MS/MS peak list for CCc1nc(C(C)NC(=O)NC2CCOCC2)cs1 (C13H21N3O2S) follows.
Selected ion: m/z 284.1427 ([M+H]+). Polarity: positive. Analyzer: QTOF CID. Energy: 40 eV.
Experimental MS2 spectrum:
{"m_z": [140.053, 85.011, 125.030], "height": [100, 13, 7]}
CCS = 170.1
